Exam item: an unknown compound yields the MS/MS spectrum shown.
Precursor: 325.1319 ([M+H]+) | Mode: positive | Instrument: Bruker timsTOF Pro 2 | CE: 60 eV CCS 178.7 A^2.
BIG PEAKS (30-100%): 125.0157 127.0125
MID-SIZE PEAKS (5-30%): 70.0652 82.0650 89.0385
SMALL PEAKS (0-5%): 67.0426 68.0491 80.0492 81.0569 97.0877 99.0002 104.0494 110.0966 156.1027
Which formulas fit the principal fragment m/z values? 125.0157 C7H6Cl+; 104.0494 C7H6N+; 89.0385 C7H5+; 82.0650 C5H8N+; 80.0492 C5H6N+; 70.0652 C4H8N+. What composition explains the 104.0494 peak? C7H6N+. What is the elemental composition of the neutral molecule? C16H21ClN2O3. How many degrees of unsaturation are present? 7. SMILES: CCN(CC(=O)O)C1CC(NC(=O)Cc2cccc(Cl)c2)C1.
